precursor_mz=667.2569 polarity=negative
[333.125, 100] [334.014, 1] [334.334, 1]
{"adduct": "[2M-H]-", "neutral_mass": "334.1317", "formula": "C20H18N2O3", "instrument": "Bruker timsTOF Pro 2", "collision_energy": "20 eV", "ccs": "253.2"}
